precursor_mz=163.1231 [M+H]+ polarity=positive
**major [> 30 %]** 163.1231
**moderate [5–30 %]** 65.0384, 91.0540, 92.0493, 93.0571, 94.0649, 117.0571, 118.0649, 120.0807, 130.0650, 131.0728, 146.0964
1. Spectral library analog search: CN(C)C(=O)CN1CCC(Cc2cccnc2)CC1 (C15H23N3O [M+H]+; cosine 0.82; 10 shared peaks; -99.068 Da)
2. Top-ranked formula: C10H14N2
3. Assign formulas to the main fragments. 118.0649 C8H8N+; 117.0571 C8H7N+; 92.0493 C6H6N+
4. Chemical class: Alkaloids and derivatives
5. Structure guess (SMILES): c1cncc(C2CCCCN2)c1
6. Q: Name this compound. 3-(piperidin-2-yl)pyridine
7. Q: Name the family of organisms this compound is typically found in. Solanaceae
8. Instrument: Orbitrap ID-X
9. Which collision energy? NCE 20/45/60 merged
